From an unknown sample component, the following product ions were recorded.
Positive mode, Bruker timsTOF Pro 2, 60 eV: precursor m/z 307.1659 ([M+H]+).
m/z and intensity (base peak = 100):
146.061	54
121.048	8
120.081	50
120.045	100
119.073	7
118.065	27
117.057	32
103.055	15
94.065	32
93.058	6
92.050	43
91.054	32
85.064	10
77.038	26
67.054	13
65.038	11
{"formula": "C16H22N2O4", "smiles": "CNC(=O)c1ccc(NC(=O)C(C)OCC2CCCO2)cc1"}
